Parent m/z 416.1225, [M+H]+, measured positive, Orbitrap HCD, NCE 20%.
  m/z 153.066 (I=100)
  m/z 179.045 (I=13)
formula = C21H16F3N3O3
fragments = 179.045 C8H7N2O3+; 153.066 C7H9N2O2+
smiles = COc1ccncc1C(=O)NC(=O)Nc1ccc(-c2ccccc2)c(C(F)(F)F)c1
name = S1P1 Agonist III
